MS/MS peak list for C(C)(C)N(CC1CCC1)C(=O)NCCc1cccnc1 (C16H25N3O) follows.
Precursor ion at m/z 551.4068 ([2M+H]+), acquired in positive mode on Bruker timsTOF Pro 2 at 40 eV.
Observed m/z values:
{"ms2": [[106.066,3,"C7H8N+"],[128.143,14,"C8H18N+"],[149.072,9,"C8H9N2O+"],[171.147,3],[276.208,100,"C16H26N3O+"]]}
CCS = 239.4
